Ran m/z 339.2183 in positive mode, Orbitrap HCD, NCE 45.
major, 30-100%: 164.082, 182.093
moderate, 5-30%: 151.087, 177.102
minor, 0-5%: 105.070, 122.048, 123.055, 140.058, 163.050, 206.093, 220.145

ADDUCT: [M+H]+
FORMULA: C20H26N4O
SMILES: CC1Cn2nc(C(=O)N3CCC(Cc4ccccc4)CC3)cc2CN1
